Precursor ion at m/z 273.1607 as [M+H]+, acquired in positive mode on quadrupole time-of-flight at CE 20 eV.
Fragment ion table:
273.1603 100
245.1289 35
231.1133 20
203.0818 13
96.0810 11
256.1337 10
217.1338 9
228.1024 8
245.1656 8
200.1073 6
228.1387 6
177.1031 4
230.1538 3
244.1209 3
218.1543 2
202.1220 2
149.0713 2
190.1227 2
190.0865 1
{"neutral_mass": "272.1525", "precursor_ion": "C16H21N2O2+", "fragments": "245.1289 C14H17N2O2+, 231.1133 C13H15N2O2+, 203.0818 C11H11N2O2+", "neutral_losses": "C2H4 (ethylene) to 245.1289", "formula": "C16H20N2O2", "rdbe": "8", "groups": "amide, nitrile, benzene ring", "smiles": "CCOc1cc(NC(=O)C2(C#N)CCCC2)ccc1C"}
